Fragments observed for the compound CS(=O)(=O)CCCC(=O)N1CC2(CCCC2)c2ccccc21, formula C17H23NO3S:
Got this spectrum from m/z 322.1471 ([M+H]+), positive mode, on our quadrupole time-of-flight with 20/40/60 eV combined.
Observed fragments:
(106.065 | 38)
(118.065 | 7)
(121.032 | 57)
(130.065 | 11)
(132.045 | 12)
(146.061 | 4)
(149.027 | 44)
(156.081 | 4)
(158.061 | 7)
(172.112 | 4)
(174.128 | 100)
(182.097 | 4)
(196.112 | 7)
(224.144 | 7)
(242.154 | 43)
(322.148 | 86)
